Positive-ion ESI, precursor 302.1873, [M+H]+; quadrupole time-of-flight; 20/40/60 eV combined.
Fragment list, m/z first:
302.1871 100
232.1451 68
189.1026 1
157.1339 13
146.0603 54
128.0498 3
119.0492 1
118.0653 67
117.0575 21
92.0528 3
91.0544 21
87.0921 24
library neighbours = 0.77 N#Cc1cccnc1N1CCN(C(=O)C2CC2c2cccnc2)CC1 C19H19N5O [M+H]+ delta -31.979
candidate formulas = C17H23N3O2 (+3.3 ppm), C14H27ClF3N (+5.4 ppm), C12H23F4N3O (+7.6 ppm), C14H24F5N (-9.5 ppm); 16 CHNOPSFCl formulas within 10 ppm
formula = C17H23N3O2
groups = amide, pyridine, piperazine
smiles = CC(C)C(=O)N1CCN(C(=O)C2CC2c2cccnc2)CC1
